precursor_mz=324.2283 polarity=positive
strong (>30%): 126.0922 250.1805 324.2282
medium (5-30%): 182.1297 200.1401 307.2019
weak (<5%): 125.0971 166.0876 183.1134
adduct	[M+H]+
formula	C17H29N3O3
fragments	307.2019 C17H27N2O3+; 250.1805 C15H24NO2+; 200.1401 C9H18N3O2+; 183.1134 C9H15N2O2+; 182.1297 C9H16N3O+; 126.0922 C7H12NO+
groups	amide
smiles	NC(=O)CNC(=O)C1CCC(NC(=O)CC2CCCCC2)CC1
instrument	Bruker timsTOF Pro 2
collision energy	20 eV
ccs	186.0
